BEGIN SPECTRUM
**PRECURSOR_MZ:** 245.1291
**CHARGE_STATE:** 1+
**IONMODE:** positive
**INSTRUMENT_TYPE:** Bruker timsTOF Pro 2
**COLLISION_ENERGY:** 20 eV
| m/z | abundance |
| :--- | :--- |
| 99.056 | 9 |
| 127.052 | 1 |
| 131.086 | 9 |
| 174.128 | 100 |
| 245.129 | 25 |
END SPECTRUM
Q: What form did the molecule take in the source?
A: [M+H-NH3]+
Q: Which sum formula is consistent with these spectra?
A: C14H19N3O2
Q: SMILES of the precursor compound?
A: c1ccc(C2CCN(C(C)C(=O)NC(N)=O)C2)cc1
